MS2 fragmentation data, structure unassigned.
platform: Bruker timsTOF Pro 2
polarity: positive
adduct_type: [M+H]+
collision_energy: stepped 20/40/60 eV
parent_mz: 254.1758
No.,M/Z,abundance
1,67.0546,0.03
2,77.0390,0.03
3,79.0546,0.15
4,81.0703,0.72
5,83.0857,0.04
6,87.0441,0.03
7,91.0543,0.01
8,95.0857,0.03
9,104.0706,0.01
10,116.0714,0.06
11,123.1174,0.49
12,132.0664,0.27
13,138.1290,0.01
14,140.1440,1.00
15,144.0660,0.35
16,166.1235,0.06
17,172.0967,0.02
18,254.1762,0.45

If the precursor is [M+H]+, then M = 254.1758 - 1.0073 = 253.1685 Da.
With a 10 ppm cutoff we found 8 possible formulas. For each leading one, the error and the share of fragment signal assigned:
C14H23NO3 +2.9 ppm, 99%
C12H25F2NS +3.7 ppm, 42%
C12H20FN5 -6.9 ppm, 76%
C8H24N5O2P +7.0 ppm, 6%
m/z 144.0660 unexplained by C12H20FN5; explained by C14H23NO3 as C6H10NO3+.
Given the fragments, C14H23NO3 is the most plausible formula (+2.9 ppm; RDBE 4).
MS2 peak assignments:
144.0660 C6H10NO3+, loss of C8H14
140.1440 C9H18N+, loss of C5H6O3
132.0664 C5H10NO3+, loss of C9H14
123.1174 C9H15+, loss of C5H9NO3
81.0703 C6H9+, loss of C8H15NO3
Q: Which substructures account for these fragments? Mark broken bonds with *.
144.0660 *C(*)NC(=O)C1(O)CCOC1
140.1440 *NC1CC1C1CCCCC1
132.0664 *NC(=O)C1(O)CCOC1
123.1174 *C1CC1C1CCCCC1
The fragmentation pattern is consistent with C1(C2CC2NC(=O)C2(O)CCOC2)CCCCC1, formula C14H23NO3.
